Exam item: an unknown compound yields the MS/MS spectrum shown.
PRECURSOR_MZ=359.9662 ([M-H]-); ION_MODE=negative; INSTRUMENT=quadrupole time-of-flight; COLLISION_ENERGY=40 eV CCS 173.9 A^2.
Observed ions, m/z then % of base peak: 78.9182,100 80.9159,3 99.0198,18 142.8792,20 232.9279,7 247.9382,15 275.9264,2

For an [M-H]- ion, the uncharged species has mass 359.9662 + 1.0073 = 360.9735 Da.
The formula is C11H12BrN3O4S (+0.8 ppm, RDBE 7).
Peak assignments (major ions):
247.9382 C7H7BrNO2S-, loss of C4H4N2O2
232.9279 C7H6BrO2S-, loss of C4H5N3O2
99.0198 C3H3N2O2-, loss of C8H8BrNO2S
78.9182 Br-, loss of C11H11N3O4S; bromide
Annotation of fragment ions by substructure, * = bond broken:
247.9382 *NS(=O)(=O)c1cc(C)ccc1Br
232.9279 *S(=O)(=O)c1cc(C)ccc1Br
99.0198 *Cc1nc(=O)o[nH]1
The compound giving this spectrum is 2-bromo-5-methyl-N-[2-(5-oxo-2,5-dihydro-1,2,4-oxadiazol-3-yl)ethyl]benzene-1-sulfonamide, C11H12BrN3O4S, SMILES Cc1ccc(Br)c(S(=O)(=O)NCCc2nc(=O)o[nH]2)c1.
